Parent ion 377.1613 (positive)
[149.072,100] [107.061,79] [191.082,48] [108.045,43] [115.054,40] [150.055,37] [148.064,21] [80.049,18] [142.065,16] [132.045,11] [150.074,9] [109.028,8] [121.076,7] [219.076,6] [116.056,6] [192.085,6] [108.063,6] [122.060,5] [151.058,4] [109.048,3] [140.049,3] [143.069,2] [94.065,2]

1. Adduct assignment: [M+H]+
2. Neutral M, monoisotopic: 376.1535
3. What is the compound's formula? C21H20N4O3
4. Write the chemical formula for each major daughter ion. 191.082 C10H11N2O2+, 149.072 C8H9N2O+, 148.064 C8H8N2O+, 142.065 C10H8N+, 132.045 C8H6NO+
5. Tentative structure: CC(=O)Nc1cc(NC(C)=O)cc(C(=O)NCc2nccc3ccccc23)c1
6. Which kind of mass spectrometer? Bruker timsTOF Pro 2
7. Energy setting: 60 eV
8. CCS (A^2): 200.4
